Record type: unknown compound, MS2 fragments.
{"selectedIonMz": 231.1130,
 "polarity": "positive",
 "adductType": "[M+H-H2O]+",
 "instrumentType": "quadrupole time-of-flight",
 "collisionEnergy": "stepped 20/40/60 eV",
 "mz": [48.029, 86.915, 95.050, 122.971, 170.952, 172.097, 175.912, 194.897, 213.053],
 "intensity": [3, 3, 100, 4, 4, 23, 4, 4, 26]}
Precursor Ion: C13H15N2O2+
Formula: C13H16N2O3
Smiles: C1CCC(C(=O)O)C1NC(=O)c1cccc(C)n1
